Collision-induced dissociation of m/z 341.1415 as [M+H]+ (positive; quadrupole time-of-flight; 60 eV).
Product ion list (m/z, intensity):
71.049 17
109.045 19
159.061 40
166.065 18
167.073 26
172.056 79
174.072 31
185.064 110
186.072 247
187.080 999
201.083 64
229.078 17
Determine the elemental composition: C18H17FN4O2. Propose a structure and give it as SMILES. Fc1cc(-c2ccncc2)ccc1CNc1nnc(C2CCCO2)o1. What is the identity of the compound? N-{[2-fluoro-4-(pyridin-4-yl)phenyl]methyl}-5-(oxolan-2-yl)-1,3,4-oxadiazol-2-amine.
